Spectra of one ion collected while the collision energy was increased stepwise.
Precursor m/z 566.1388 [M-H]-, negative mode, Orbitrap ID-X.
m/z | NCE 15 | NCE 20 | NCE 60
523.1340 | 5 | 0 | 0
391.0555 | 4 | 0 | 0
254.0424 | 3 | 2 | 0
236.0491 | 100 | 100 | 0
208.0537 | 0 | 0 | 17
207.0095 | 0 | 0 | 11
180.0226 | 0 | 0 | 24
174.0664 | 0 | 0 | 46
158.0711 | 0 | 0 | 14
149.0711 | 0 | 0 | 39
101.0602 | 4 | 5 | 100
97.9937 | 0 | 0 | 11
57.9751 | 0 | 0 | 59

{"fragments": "101.0602 C5H9O2-, 97.9937 C3H2N2S-, 57.9751 CNS-", "formula": "C23H29N5O8S2", "smiles": "CCC=C(C(=O)NC1C(=O)N2C(C(=O)OCOC(=O)C(C)(C)C)=C(COC(N)=O)CSC12)c1csc(N)n1", "name": "Cefcapene pivoxil"}
